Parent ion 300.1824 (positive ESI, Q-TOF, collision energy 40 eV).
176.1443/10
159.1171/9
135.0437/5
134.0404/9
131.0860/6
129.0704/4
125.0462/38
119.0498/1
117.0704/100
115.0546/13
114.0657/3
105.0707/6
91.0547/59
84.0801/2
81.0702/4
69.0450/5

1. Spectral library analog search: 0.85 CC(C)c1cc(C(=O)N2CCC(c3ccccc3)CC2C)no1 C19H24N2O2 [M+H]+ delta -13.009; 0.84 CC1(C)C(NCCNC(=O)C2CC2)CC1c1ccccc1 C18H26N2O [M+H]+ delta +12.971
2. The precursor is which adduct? [M+H]+
3. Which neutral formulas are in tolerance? C16H21N5O (+1.7 ppm), C13H22FN5O2 (-2.1 ppm), C14H26N3O2P (-3.8 ppm), C15H26ClN3O (-4.4 ppm), C11H27FN3O3P (-7.6 ppm); 17 CHNOPSFCl formulas within 10 ppm
4. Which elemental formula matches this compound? C16H21N5O
5. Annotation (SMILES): CC1CCC(c2ccccc2)N(C(=O)CCc2nn[nH]n2)C1
